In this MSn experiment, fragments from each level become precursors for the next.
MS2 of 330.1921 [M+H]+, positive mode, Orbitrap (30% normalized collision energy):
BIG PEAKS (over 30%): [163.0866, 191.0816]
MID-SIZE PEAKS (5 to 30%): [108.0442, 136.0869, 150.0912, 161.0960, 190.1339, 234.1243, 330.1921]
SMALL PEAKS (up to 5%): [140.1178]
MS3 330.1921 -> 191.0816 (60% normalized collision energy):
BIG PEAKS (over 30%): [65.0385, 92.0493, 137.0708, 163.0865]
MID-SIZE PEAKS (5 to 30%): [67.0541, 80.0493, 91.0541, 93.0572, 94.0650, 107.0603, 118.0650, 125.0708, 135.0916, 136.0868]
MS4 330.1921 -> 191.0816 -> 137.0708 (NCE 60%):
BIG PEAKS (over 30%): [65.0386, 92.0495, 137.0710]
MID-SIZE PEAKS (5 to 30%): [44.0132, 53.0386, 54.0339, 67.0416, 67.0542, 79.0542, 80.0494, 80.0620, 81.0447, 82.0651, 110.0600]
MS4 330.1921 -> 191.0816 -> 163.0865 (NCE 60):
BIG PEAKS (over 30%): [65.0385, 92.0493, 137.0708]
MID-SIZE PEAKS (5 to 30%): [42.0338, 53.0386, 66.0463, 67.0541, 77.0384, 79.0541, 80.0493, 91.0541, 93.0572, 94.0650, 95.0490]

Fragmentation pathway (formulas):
C17H24N5O2+ -(C7H13N3)-> C10H11N2O2+ -(C3H2O)-> C7H9N2O+
C17H24N5O2+ -(C7H13N3)-> C10H11N2O2+ -(CO)-> C9H11N2O+
1. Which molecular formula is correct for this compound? C17H23N5O2
2. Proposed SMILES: Cc1cc(C)n(CCNC(=O)C(C)n2nc3c(cc2=O)CCC3)n1
